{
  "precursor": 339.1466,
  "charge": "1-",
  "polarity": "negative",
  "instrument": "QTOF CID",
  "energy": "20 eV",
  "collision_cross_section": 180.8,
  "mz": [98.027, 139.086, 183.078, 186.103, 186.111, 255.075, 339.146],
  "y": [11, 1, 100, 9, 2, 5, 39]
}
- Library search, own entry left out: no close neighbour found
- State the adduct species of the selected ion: [M-H]-
- Neutral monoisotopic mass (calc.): 340.1535
- Anyone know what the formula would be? C18H20N4O3
- What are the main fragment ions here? 186.103 C11H12N3-; 183.078 C8H11N2O3-; 98.027 C4H4NO2-
- Which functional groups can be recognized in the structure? amide; imide; benzene ring; pyrazole
- Predicted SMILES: CC(C(=O)N(C)Cc1cc(-c2ccccc2)[nH]n1)N1C(=O)CCC1=O
- Title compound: 2-(2,5-dioxopyrrolidin-1-yl)-N-methyl-N-[(5-phenyl-1H-pyrazol-3-yl)methyl]propanamide
